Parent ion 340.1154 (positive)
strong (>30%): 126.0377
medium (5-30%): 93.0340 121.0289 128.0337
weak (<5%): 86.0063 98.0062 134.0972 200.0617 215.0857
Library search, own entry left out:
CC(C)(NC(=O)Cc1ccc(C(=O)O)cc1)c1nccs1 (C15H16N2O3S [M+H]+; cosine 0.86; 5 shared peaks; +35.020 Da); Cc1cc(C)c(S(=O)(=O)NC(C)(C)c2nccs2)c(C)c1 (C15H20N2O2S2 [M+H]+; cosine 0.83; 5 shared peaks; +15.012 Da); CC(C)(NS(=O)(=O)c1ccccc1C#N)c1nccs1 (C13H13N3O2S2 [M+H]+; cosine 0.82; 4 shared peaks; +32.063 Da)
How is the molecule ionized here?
[M+H]+
Neutral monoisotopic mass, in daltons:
339.1075
Write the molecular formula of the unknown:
C15H21N3O2S2
Which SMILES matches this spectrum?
c1cc(C)c(N(C)C)cc1S(=O)(=O)NC(C)(C)c1nccs1
Instrument:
Bruker timsTOF Pro 2
Collision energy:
40 eV
CCS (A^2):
180.2
